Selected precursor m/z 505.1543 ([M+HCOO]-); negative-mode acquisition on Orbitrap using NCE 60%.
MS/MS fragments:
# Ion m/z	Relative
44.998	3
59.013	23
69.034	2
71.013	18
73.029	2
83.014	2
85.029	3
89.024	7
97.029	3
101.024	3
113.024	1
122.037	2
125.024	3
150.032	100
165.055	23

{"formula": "C20H28O12", "class": "Organooxygen compounds / Carbohydrates and carbohydrate conjugates", "name": "Neolloydosin", "smiles": "COc1cc(C(C)=O)ccc1OC1OC(COC2OCC(O)C(O)C2O)C(O)C(O)C1O"}
